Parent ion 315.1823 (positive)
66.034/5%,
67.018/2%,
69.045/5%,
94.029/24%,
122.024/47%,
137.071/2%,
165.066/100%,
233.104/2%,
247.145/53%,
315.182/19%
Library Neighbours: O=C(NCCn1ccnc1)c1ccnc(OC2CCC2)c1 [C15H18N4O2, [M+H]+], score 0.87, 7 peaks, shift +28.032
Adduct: [M+H]+
Formula: C17H22N4O2
Precursor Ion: C17H23N4O2+
Fragments: 247.145 C14H19N2O2+, 165.066 C8H9N2O2+, 122.024 C6H4NO2+
Rdbe: 9
Smiles: O=C(NCCn1ccnc1)c1ccnc(OC2CCCCC2)c1
Instrument: Bruker timsTOF Pro 2
Collision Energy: 20/40/60 eV combined
Ccs: 190.8
